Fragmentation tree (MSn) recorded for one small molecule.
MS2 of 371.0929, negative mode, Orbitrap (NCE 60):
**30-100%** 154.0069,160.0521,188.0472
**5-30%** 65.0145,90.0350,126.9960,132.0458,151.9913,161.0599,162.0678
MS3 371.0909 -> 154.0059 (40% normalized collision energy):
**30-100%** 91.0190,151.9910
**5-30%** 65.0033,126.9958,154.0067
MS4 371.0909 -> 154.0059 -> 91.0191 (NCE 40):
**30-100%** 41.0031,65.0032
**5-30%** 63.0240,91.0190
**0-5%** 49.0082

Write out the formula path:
C18H16ClN4O3- -(C11H11N3O2)-> C7H5ClNO- -(CH2ClN)-> C6H3O-
Adduct	[M-H]-
Formula	C18H17ClN4O3
Smiles	Cc1nc2cc[nH]n2c(=O)c1CC(=O)NC1CCOc2c(Cl)cccc21
